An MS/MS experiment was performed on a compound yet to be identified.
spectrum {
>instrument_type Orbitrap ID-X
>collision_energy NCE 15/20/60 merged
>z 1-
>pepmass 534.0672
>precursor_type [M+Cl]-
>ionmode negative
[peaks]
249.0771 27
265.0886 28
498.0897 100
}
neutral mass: 499.0978
precursor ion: C24H20Cl3FN5O2-
fragments: 498.0897 C24H19Cl2FN5O2-
neutral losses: ClH (hydrogen chloride) to 498.0897
formula: C24H20Cl2FN5O2
rdbe: 16
class: Carboxylic acids and derivatives / Carboxylic acid derivatives
groups: amide, alcohol, aniline nitrogen, benzene ring, pyrimidine, aryl fluoride, aryl chloride
name: VX-11e
smiles: Cc1cnc(Nc2ccc(F)cc2Cl)nc1-c1c[nH]c(C(=O)NC(CO)c2cccc(Cl)c2)c1
